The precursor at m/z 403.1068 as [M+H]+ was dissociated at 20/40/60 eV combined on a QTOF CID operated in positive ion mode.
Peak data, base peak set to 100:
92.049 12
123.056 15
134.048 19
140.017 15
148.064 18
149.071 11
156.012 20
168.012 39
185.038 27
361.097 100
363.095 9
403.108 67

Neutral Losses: C2H2O (ketene) to 361.097
Formula: C18H18N4O5S
Smiles: c1cc(NC(C)=O)cc(NC(=O)CN2C=Nc3ccccc3S2(=O)=O)c1OC
